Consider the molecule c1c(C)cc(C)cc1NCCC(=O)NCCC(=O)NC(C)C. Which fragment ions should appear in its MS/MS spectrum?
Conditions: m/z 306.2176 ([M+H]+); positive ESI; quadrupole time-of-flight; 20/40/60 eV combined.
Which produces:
major (> 30 %): m/z 134.0974 [C9H12N+]
moderate (5–30 %): m/z 105.0708 [C8H9+]; 114.0559 [C5H8NO2+]; 114.0923 [C6H12NO+]; 131.1188 [C6H15N2O+]; 173.1291 [C8H17N2O2+]; 306.2186 [C17H28N3O2+]
